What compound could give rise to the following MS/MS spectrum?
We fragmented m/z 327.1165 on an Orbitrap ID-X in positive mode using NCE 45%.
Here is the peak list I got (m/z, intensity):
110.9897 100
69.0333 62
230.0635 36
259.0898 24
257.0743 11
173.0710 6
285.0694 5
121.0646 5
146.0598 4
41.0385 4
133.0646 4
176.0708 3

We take [M+H]+, so the intact neutral weighs 327.1165 - 1.0073 = 326.1092 Da.
Mass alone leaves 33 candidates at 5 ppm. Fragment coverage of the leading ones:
C10H20ClFN6OS +0.1 ppm, 95%
C9H20FN6O2PS +0.7 ppm, 98%
C18H18N2O2S +1.0 ppm, 100%
C8H16F2N8O2S +2.2 ppm, 100%
Tied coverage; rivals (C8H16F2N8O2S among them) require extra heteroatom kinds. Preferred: C18H18N2O2S, +1.0 ppm, RDBE 11.
Which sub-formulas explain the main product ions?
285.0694 C15H13N2O2S+, loss of C3H6
259.0898 C14H15N2OS+, loss of C4H4O
257.0743 C14H13N2OS+, loss of C4H6O
230.0635 C13H12NOS+, loss of C5H7NO
173.0710 C10H9N2O+, loss of C8H10OS
110.9897 C5H3OS+, loss of C13H16N2O
69.0333 C4H5O+, loss of C14H14N2OS
Bond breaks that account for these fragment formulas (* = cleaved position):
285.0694 *C(=O)N1CCc2ccc(NC(=O)c3cccs3)cc2C1
259.0898 *N1CCc2ccc(NC(=O)c3cccs3)cc2C1
257.0743 *N1CCc2ccc(NC(=O)c3cccs3)cc2C1
110.9897 *C(=O)c1cccs1
The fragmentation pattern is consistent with O=C(Nc1ccc2c(c1)CN(C(=O)C1CC1)CC2)c1cccs1, formula C18H18N2O2S.
